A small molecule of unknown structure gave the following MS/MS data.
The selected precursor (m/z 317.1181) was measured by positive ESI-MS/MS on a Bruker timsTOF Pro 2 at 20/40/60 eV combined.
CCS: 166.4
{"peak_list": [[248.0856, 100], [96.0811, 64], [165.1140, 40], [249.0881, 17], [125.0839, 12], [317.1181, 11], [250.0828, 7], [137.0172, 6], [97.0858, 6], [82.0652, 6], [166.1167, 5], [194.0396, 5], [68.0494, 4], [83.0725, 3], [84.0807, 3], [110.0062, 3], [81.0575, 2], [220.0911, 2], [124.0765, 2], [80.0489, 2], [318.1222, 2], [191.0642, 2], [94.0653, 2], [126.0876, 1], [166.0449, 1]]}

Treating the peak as [M+H]+ leaves a neutral of 317.1181 - 1.0073 = 316.1108 Da.
Taking C14H16N6OS from the 57 candidates at 10 ppm (+0.6 ppm error, RDBE 10).
With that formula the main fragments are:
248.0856 C12H14N3OS+, loss of C2H3N3
165.1140 C8H13N4+, loss of C6H4N2OS
137.0172 C6H5N2S+, loss of C8H12N4O
96.0811 C6H10N+, loss of C8H7N5OS
82.0652 C5H8N+, loss of C9H9N5OS
Likely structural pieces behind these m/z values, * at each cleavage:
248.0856 *CC1CCCN1CC(=O)Nc1sccc1C#N
165.1140 *CN1CCCC1Cn1cncn1
96.0811 *CC1CCCN1C*
Identification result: N-(3-cyanothiophen-2-yl)-2-{2-[(1H-1,2,4-triazol-1-yl)methyl]pyrrolidin-1-yl}acetamide (C14H16N6OS) with SMILES N#Cc1ccsc1NC(=O)CN1CCCC1Cn1cncn1.
